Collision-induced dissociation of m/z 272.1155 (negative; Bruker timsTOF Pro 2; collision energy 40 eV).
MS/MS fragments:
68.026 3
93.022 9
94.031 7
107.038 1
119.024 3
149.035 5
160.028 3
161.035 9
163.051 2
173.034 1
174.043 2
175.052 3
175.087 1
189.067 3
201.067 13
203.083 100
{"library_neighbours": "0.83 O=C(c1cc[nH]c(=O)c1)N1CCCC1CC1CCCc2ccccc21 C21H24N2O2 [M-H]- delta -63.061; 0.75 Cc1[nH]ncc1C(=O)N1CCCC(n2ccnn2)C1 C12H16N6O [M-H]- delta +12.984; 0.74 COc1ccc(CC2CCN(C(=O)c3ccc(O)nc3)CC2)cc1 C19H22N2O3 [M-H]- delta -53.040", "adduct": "[M-H]-", "formula": "C13H15N5O2", "smiles": "O=C(c1cncc(O)c1)N1CCCC1Cn1ccnn1", "name": "5-[(2S)-2-[(1H-1,2,3-triazol-1-yl)methyl]pyrrolidine-1-carbonyl]pyridin-3-ol"}
